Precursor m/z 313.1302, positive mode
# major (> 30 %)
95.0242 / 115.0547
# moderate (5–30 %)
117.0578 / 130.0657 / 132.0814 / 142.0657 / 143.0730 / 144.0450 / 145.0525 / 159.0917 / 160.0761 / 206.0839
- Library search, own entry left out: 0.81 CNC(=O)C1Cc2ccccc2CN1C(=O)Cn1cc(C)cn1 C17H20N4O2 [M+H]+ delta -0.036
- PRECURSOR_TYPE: [M+H]+
- Deduce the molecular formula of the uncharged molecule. C16H16N4O3
- Tentative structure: COC(=O)C(Cc1c[nH]c2ccccc12)NC(=O)c1cc[nH]n1
- Which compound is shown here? methyl (2R)-3-(1H-indol-3-yl)-2-[(1H-pyrazol-3-yl)formamido]propanoate
- MS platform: Bruker timsTOF Pro 2
- Energy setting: 60 eV
- CCS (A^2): 167.0
